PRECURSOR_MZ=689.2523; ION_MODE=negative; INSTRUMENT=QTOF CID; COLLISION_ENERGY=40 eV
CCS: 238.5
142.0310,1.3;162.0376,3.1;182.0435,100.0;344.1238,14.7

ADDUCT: [2M-H]-
NEUTRAL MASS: 345.1300
FORMULA: C15H18F3N3O3
GROUPS: carboxylic acid; urea; pyridine; pyrrolidine; trifluoromethyl
SMILES: Cc1cc(C)c(CNC(=O)N2CC(C(=O)O)C(C(F)(F)F)C2)cn1
